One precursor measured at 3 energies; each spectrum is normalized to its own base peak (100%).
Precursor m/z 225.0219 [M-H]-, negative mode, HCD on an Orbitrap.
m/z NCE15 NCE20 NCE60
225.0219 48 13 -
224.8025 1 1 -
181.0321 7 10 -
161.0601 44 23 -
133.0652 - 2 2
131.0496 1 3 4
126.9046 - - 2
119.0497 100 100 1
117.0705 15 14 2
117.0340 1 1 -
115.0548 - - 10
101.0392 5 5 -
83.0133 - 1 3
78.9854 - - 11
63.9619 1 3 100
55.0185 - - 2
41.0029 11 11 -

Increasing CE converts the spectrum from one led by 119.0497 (C8H7O-) to one led by 63.9619 (O2S-).
Which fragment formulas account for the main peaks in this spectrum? 181.0321 C9H9O2S-; 161.0601 C10H9O2-; 119.0497 C8H7O-; 117.0705 C9H9-; 78.9854 CH3O2S-; 63.9619 O2S-; 41.0029 C2HO-
What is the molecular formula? C10H10O4S
Connectivity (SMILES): O=C(O)CC1CS(=O)(=O)c2ccccc21
